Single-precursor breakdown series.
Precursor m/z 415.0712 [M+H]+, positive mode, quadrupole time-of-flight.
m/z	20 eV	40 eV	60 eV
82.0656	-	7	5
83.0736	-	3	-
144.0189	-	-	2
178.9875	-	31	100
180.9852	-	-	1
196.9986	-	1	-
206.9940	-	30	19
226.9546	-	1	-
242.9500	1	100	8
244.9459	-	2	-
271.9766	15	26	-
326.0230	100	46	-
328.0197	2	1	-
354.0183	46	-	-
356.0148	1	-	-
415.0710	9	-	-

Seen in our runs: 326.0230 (C12H12ClF3NO2S+) tops the low-energy scan, 178.9875 (C7H3ClF3+) tops the high-energy scan.
Fragment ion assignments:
354.0183 C13H12ClF3NO3S+, 326.0230 C12H12ClF3NO2S+, 271.9766 C8H6ClF3NO2S+, 242.9500 C7H3ClF3O2S+, 178.9875 C7H3ClF3+
Formula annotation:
C15H18ClF3N2O4S
Structure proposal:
C1CC(C(=O)NOCC)CCN1S(=O)(=O)c1ccc(Cl)c(C(F)(F)F)c1
